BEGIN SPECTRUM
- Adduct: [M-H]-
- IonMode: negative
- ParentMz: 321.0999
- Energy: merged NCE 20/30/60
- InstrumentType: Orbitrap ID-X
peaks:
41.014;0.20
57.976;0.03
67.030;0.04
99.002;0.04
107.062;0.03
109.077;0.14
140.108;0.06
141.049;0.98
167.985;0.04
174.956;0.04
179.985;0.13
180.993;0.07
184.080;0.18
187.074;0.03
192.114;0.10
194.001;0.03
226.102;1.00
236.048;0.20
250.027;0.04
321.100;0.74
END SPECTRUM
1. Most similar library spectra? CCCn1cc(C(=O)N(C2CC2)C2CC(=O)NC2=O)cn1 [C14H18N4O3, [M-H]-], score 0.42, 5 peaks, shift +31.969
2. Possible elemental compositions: C10H14N10OS (-0.3 ppm), C12H17F3N4OS (-1.1 ppm), C13H18F3N2O2P (+4.3 ppm), C12H15ClN8O (+4.5 ppm), C9H18F4N4O2S (-4.6 ppm); 31 CHNOPSFCl formulas within 5 ppm
3. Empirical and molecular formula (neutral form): C12H17F3N4OS
4. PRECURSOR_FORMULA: C12H16F3N4OS-
5. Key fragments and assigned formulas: 236.048 C8H9F3N3S-, 179.985 C4HF3N3S-, 109.077 C6H9N2-
6. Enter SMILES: CCCNC(=O)C1CCCN(c2nc(C(F)(F)F)ns2)C1
